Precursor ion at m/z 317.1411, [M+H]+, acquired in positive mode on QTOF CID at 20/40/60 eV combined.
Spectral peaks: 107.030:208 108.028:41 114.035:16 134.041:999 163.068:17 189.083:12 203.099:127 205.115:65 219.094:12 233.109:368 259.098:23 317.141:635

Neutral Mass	316.1336
Precursor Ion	C16H18FN4O2+
Fragments	233.109 C13H14FN2O+, 205.115 C12H14FN2+, 203.099 C12H12FN2+, 134.041 C8H5FN+, 107.030 C7H4F+
Formula	C16H17FN4O2
Rdbe	10
Groups	tertiary amine, nitrile, benzene ring, morpholine, aryl fluoride
Smiles	Cc1noc(C2CN(Cc3cccc(C#N)c3F)CC(C)O2)n1
